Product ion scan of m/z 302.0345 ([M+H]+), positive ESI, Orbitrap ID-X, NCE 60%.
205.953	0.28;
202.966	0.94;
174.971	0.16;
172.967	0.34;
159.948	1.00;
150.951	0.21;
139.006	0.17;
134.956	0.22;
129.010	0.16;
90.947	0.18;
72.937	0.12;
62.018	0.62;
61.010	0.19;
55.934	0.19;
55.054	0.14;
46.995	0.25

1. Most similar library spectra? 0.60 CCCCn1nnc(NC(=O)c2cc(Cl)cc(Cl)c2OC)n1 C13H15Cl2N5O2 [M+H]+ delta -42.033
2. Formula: C13H13Cl2NO3
3. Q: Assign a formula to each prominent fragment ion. 202.966 C8H5Cl2O2+; 174.971 C7H5Cl2O+; 159.948 C6H2Cl2O+; 55.054 C4H7+
4. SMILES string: COc1cc(Cl)c(Cl)cc1C(=O)N1C2COCC1C2
